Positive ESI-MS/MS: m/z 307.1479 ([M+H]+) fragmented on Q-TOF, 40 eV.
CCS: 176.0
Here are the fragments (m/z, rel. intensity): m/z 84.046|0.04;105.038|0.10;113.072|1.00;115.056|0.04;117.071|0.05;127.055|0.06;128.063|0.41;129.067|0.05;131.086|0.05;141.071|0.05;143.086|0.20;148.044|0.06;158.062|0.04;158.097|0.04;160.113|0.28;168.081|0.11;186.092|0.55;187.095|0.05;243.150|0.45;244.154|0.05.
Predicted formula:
C16H22N2O2S
Deduced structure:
CC(CS(C)=O)NC(=O)N1CCC=C(c2ccccc2)C1
